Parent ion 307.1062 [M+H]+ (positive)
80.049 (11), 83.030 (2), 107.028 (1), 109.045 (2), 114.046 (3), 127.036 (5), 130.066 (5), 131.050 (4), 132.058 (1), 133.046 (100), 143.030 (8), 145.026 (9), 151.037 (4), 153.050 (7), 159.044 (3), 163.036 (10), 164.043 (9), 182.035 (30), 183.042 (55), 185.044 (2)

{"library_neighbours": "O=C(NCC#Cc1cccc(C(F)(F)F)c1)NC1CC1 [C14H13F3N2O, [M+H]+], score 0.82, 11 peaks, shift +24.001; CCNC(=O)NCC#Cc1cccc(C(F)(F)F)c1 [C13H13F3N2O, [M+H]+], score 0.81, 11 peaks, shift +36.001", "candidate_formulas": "C16H13F3N2O (+3.0 ppm), C13H20ClFN2OS (+6.6 ppm), C19H12F2N2 (+6.8 ppm); 50 CHNOPSFCl formulas within 10 ppm", "formula": "C16H13F3N2O", "rdbe": "10", "smiles": "N#CC1(CC(=O)NCC#Cc2ccc(C(F)(F)F)cc2)CC1", "instrument": "Bruker timsTOF Pro 2", "collision_energy": "60 eV", "ccs": "173.6"}
